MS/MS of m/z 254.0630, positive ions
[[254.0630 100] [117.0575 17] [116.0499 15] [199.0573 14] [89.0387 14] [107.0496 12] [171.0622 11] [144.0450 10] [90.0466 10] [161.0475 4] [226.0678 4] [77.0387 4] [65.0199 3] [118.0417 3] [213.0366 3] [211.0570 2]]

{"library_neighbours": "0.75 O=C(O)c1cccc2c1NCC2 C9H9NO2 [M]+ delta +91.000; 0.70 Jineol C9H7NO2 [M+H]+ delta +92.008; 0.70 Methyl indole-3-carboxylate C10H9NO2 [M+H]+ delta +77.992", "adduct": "[M+H]+", "formula": "C12H9F2NO3", "diagnostic_ions": "77.0387 = phenyl", "smiles": "O=C(OCC(F)F)c1ccc(-c2cnco2)cc1", "name": "2,2-difluoroethyl 4-(1,3-oxazol-5-yl)benzoate", "instrument": "Bruker timsTOF Pro 2", "collision_energy": "stepped 20/40/60 eV", "ccs": "163.2"}
